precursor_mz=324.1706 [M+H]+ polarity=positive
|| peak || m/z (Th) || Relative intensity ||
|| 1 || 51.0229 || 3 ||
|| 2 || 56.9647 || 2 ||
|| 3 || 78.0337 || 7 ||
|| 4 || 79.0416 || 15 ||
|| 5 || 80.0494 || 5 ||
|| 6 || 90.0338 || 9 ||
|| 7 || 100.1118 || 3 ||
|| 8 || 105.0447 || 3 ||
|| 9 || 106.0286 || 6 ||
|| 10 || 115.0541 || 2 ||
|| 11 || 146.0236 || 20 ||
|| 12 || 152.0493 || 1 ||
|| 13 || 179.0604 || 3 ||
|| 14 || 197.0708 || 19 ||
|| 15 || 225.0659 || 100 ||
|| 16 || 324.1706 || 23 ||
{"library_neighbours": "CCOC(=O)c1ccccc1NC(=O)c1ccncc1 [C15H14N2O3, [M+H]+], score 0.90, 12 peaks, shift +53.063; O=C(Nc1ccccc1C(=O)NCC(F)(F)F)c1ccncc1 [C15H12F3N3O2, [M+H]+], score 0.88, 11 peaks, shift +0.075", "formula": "C19H21N3O2", "name": "N-[2-(cyclohexylcarbamoyl)phenyl]pyridine-4-carboxamide", "smiles": "c1cccc(NC(=O)c2ccncc2)c1C(=O)NC1CCCCC1", "instrument": "Orbitrap ID-X, MSn scans merged into one pseudo-MS2", "collision_energy": "stepped or merged NCE 20/30/40/60"}
